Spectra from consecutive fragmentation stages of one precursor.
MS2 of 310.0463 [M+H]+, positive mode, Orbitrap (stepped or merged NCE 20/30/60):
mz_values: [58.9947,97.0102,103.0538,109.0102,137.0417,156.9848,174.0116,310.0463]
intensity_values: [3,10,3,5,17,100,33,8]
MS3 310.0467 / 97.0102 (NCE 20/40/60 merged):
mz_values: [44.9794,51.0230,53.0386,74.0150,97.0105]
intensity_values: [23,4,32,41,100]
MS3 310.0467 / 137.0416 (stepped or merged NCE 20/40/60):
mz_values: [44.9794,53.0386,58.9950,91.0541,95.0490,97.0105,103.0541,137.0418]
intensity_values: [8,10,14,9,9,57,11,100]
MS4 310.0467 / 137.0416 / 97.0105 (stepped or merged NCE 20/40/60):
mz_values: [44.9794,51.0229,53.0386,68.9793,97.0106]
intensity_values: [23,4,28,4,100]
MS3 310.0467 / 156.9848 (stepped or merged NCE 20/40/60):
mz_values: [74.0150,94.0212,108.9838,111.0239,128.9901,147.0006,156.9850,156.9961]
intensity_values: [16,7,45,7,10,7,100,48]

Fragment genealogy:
C15H14ClFNOS+, minus C10H9ClFNO gives C5H5S+
C15H14ClFNOS+, minus C7H5ClFNO gives C8H9S+, minus C3H4 gives C5H5S+
C15H14ClFNOS+, minus C8H11NS gives C7H3ClFO+
Q: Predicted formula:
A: C15H13ClFNOS
Q: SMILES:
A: c1cc(C(=O)NCC2(c3ccsc3)CC2)c(Cl)cc1F
